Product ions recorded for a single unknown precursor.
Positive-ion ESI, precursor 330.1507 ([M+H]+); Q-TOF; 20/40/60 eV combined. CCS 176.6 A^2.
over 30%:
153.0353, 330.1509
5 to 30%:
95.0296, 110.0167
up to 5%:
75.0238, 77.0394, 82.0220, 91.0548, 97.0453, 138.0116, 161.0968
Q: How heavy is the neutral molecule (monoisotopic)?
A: 329.1427
Q: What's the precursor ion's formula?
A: C19H21FNO3+
Q: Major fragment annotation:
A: 153.0353 C8H6FO2+, 138.0116 C7H3FO2+, 110.0167 C6H3FO+, 97.0453 C6H6F+, 95.0296 C6H4F+
Q: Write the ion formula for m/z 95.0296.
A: C6H4F+
Q: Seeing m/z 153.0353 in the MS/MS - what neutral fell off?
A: C11H15NO
Q: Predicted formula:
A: C19H20FNO3
Q: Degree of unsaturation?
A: 10
Q: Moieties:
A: amide, methoxy, benzene ring, pyrrolidine, aryl fluoride
Q: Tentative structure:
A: COc1ccc(F)cc1C(=O)N1CCC(c2ccccc2OC)C1
